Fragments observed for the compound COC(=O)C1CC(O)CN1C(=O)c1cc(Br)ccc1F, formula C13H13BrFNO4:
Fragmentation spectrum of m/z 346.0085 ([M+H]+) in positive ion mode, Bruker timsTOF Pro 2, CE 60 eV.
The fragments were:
74.0155 22 C6H2+
94.0223 173 C6H3F+
152.9332 23 C6H2Br+
172.9402 913 C6H3BrF+
200.9371 999
